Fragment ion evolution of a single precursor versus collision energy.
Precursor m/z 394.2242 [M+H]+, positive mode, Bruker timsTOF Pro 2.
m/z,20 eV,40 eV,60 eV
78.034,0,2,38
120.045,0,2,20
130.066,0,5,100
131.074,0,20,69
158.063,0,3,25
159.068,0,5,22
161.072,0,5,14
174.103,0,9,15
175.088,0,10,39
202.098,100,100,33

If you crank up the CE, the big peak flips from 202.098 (C11H12N3O+) to 130.066 (C9H8N+).
Interpreted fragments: 202.098 C11H12N3O+; 175.088 C10H11N2O+; 174.103 C10H12N3+; 161.072 C9H9N2O+; 158.063 C10H8NO+; 131.074 C9H9N+; 130.066 C9H8N+; 120.045 C7H6NO+
Which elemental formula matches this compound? C22H27N5O2
Compound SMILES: COc1cccc(N2CCN(Cc3c(C)nn(C)c3Oc3cccnc3)CC2)c1
